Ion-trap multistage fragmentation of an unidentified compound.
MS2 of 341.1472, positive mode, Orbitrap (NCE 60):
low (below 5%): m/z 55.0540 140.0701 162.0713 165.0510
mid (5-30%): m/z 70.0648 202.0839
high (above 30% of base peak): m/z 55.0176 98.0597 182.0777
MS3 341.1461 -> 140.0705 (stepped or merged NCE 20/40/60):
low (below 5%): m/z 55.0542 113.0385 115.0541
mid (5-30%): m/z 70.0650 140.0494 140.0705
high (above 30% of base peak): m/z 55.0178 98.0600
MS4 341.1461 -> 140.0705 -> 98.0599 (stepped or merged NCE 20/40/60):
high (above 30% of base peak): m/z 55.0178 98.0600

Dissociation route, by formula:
C17H20F3N2O2+ -(C10H10F3N)-> C7H10NO2+ -(C2H2O)-> C5H8NO+
adduct: [M+H]+
formula: C17H19F3N2O2
smiles: C1c2c(cccc2C(F)(F)F)CCN1C(=O)CC1CCCC(=O)N1
